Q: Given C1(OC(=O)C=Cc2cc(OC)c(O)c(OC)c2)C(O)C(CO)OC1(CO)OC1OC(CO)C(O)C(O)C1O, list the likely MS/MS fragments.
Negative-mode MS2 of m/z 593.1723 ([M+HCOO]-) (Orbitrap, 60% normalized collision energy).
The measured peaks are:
(190.0274 1.00) (205.0509 0.74) (59.0136 0.20) (89.0243 0.14) (71.0137 0.12) (175.0039 0.10) (101.0244 0.08) (164.0481 0.07)
